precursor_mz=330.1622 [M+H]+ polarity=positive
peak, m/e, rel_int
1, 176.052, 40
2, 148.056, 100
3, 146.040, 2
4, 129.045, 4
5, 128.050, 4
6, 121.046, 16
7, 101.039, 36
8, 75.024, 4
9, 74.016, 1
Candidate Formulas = C18H20FN3O2 (+2.9 ppm), C10H19N9O4 (-3.3 ppm), C13H26F2NO4P (-5.6 ppm), C13H20F5N3O (+6.9 ppm); 41 CHNOPSFCl formulas within 10 ppm
Formula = C18H20FN3O2
Fragments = 176.052 C10H7FNO+, 148.056 C9H7FN+, 121.046 C8H6F+
Smiles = C12(C(N)=O)CCCC1CN(Cc1ccc(-c3ncco3)cc1F)C2
Instrument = Bruker timsTOF Pro 2
Collision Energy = 60 eV
Ccs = 178.0
